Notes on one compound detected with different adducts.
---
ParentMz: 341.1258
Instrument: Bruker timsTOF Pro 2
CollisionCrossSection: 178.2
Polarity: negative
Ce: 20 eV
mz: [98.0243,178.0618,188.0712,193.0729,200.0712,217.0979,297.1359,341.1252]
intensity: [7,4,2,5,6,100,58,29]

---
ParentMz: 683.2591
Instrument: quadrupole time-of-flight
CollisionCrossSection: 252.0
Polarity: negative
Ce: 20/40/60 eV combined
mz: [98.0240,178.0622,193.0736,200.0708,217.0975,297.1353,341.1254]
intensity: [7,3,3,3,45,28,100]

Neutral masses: 342.1331 from 341.1258 as [M-H]-; 342.1332 from 683.2591 as [2M-H]-.
Molecular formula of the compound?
C17H18N4O4
Identify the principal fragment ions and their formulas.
from the [M-H]- precursor, 297.1359 C16H17N4O2-, 217.0979 C12H13N2O2-, 200.0712 C12H10NO2-, 193.0729 C8H9N4O2-, 98.0243 C4H4NO2-
Translate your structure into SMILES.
O=C(O)Cn1ccc(NC(=O)C2CC(=O)N(Cc3ccccc3)C2)n1
